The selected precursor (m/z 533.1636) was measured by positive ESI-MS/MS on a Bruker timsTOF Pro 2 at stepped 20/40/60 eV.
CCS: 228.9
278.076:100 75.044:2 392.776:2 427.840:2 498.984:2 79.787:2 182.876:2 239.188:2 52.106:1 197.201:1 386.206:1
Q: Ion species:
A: [2M+Na]+
Q: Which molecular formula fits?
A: C11H9N7O
